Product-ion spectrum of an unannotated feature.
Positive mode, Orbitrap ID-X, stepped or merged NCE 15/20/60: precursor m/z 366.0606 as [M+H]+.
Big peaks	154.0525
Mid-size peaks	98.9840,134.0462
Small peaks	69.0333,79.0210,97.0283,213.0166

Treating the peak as [M+H]+ leaves a neutral of 366.0606 - 1.0073 = 365.0533 Da.
How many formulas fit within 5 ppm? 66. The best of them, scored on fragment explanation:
C10H13FN5O7P -0.9 ppm, 99%
C14H12ClN5O5 +1.7 ppm, 99%
C13H12N5O6P +2.2 ppm, 99%
Product-ion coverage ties C10H13FN5O7P with C14H12ClN5O5; formula assigned as C10H13FN5O7P (-0.9 ppm, RDBE 7).
Annotated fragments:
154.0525 C5H5FN5+, loss of C5H9O7P
134.0462 C5H4N5+, loss of C5H10FO7P
98.9840 H4O4P+, loss of C10H10FN5O3
Proposed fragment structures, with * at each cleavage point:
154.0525 *n1cnc2c(N)nc(F)nc21
134.0462 *c1nc(N)c2ncn(*)c2n1
98.9840 *OP(=O)(O)O
What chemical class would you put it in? Nucleosides, nucleotides, and analogues > Purine nucleotides > Purine ribonucleotides
Matched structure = fludarabine phosphate, C10H13FN5O7P, Nc1nc(F)nc2c1ncn2C1OC(COP(=O)(O)O)C(O)C1O
